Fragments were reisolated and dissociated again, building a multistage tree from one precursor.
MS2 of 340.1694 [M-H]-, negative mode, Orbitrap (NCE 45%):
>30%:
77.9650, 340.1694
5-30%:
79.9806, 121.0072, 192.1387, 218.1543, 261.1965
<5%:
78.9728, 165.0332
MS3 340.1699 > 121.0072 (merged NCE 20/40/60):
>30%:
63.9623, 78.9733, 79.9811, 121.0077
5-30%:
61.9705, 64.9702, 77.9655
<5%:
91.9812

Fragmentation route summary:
C16H26N3O3S- -(C14H21NO)-> C2H5N2O2S-
1. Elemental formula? C16H27N3O3S
2. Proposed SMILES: C1C2CC3CC1(C)CC(C(=O)N1CCN(S(N)(=O)=O)CC1)(C2)C3
3. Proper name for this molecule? 4-(3-methyladamantane-1-carbonyl)piperazine-1-sulfonamide
